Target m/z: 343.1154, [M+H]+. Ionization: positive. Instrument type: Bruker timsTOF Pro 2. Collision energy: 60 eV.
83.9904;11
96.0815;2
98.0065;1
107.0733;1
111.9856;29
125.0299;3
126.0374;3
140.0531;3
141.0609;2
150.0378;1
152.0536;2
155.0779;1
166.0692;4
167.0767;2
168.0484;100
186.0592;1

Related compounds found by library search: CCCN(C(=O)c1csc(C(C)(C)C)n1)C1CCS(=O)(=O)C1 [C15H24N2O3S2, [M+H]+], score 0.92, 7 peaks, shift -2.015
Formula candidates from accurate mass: C12H23FN2O4S2 (-0.6 ppm), C15H22N2O3S2 (+2.7 ppm), C18H18F4S (+4.6 ppm), C14H18N2O8 (+5.3 ppm), C12H15F5N4O2 (-9.9 ppm); 85 CHNOPSFCl formulas within 10 ppm
MolecularFormula: C15H22N2O3S2
Annotation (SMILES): C(=C)CN(C(=O)c1csc(C(C)(C)C)n1)C1CCS(=O)(=O)C1
